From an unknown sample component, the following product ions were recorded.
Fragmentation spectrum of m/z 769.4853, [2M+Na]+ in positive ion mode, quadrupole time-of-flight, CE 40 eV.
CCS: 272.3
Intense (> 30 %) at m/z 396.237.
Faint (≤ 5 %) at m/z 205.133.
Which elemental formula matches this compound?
C20H31N5O2
Canonical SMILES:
O=C(NCc1ccn(C2CCCC2)n1)N1CCCC(C(=O)N2CCCC2)C1
